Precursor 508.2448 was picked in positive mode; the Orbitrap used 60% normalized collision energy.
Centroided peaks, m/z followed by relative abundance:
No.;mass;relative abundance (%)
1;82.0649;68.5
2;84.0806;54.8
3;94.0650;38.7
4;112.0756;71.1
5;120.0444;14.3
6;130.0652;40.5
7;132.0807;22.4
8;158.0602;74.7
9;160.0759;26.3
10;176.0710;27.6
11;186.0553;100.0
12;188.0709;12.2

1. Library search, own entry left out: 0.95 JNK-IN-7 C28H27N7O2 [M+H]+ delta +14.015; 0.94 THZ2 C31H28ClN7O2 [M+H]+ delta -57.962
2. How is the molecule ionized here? [M+H]+
3. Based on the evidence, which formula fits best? C29H29N7O2
4. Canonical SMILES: Cc1cc(NC(=O)c2cccc(NC(=O)C=CCN(C)C)c2)ccc1Nc1nccc(-c2cccnc2)n1
5. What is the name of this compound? JNK-IN-8
